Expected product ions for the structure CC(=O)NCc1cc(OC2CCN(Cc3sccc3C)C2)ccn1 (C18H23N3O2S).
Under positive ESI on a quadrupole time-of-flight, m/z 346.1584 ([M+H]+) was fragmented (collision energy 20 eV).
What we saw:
strong (>30%): 111.0268 180.0849
medium (5-30%): 346.1585 167.0823
weak (<5%): 236.1402
